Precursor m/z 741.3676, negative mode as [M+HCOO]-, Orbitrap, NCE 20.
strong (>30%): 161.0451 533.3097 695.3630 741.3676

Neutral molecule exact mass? 696.3721. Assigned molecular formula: C36H56O13. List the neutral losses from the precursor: CH2O2 (formic acid from the adduct) to 695.3630. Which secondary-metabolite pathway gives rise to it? Terpenoids / Steroids. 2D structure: C1(C2CCC3(O)C4CCC5(O)CC(OC6CC(OC)C(OC7OC(CO)C(O)C(O)C7O)C(C)O6)CCC5(C)C4CCC23C)=CC(=O)OC1. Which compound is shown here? Periplocin. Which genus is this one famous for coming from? Periploca.
